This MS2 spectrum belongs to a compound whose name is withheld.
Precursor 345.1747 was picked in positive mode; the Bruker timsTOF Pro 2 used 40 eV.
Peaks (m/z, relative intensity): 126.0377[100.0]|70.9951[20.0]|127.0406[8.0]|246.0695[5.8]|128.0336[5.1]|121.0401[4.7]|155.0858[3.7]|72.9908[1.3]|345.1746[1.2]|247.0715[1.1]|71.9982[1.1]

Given [M+H]+, one obtains M = 345.1747 - 1.0073 = 344.1674 Da.
Within 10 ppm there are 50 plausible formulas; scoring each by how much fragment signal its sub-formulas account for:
C18H24N4OS +1.0 ppm, 95%
C15H22F2N4O3 +4.1 ppm, 97%
C11H21FN10S +5.5 ppm, 95%
Fragment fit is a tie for C18H24N4OS and C15H22F2N4O3. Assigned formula C18H24N4OS (+1.0 ppm, RDBE 9).
Breaking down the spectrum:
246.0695 C12H12N3OS+, loss of C6H13N
126.0377 C6H8NS+, loss of C12H17N3O
121.0401 C6H5N2O+, loss of C12H20N2S
Confirmed: CCc1nc(CNc2ccc(C(=O)N3CCC(C)CC3)cn2)cs1 (C18H24N4OS).
